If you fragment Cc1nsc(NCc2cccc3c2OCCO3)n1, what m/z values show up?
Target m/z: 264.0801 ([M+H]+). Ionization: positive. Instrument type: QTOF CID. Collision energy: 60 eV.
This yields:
65.0387:9[C5H5+] 77.0386:100[C6H5+] 91.0544:22[C7H7+] 93.0701:7[C7H9+] 95.0490:2[C6H7O+] 103.0541:16[C8H7+] 105.0335:34[C7H5O+] 107.0493:4[C7H7O+] 121.0645:5[C8H9O+] 123.0439:8[C7H7O2+] 131.0484:4[C9H7O+] 149.0598:15[C9H9O2+]
CCS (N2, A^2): 154.3
